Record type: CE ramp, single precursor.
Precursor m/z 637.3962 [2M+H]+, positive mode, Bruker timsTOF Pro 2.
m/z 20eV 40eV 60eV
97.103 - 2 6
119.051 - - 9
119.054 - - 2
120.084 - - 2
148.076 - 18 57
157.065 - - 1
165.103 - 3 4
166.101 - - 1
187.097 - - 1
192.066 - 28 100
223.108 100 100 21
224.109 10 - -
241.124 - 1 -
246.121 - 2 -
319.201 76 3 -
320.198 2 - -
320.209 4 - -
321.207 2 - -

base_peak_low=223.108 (C11H15N2O3+); base_peak_high=192.066 (C10H10NO3+)
{"fragments": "319.201 C18H27N2O3+, 223.108 C11H15N2O3+, 192.066 C10H10NO3+, 148.076 C9H10NO+", "formula": "C18H26N2O3", "smiles": "C(OC1CCCCC1C)C(=O)NCc1cccc(C(=O)NC)c1"}
